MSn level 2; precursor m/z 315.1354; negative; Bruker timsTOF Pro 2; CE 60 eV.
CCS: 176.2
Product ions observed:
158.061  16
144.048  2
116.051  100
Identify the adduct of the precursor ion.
[M-H]-
What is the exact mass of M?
316.1423
Which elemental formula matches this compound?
C17H20N2O4
Deduce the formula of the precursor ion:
C17H19N2O4-
Any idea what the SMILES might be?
C1c2ccccc2N(C(C)=O)C1C(=O)N(CC(=O)O)CC1CC1
